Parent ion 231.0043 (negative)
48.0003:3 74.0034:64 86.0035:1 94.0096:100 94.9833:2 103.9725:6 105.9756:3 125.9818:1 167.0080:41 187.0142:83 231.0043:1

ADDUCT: [M-H]-
FORMULA: C8H6F2N2O2S
GROUPS: carboxylic acid, thiophene, pyrazole
SMILES: Cn1nc(C(F)F)c2cc(C(=O)O)sc21
NAME: 3-(difluoromethyl)-1-methyl-1H-thieno[2,3-c]pyrazole-5-carboxylic acid
INSTRUMENT: Orbitrap ID-X, MSn scans merged into one pseudo-MS2
COLLISION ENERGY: stepped or merged NCE 15/20/40/60
